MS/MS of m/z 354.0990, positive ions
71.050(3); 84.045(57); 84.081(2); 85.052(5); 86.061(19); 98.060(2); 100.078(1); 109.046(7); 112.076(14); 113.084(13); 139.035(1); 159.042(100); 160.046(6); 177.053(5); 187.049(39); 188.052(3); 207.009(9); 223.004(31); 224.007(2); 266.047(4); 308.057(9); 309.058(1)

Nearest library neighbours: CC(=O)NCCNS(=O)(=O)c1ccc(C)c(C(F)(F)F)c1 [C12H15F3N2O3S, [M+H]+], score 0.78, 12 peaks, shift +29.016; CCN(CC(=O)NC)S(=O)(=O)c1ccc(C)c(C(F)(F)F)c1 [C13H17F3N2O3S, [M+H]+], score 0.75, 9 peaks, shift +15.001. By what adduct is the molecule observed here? [M+H]+. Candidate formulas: C14H18F3NO4S (+2.4 ppm), C14H22Cl2FN3S (+6.1 ppm), C17H15N5O2S (-8.3 ppm); 98 CHNOPSFCl formulas within 10 ppm. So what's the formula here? C14H18F3NO4S. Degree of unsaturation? 5. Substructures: alcohol, sulfonamide, benzene ring, morpholine, trifluoromethyl. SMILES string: Cc1ccc(S(=O)(=O)N2CCOCC2CCO)cc1C(F)(F)F. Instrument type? Bruker timsTOF Pro 2. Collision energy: 40 eV. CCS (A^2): 169.0.
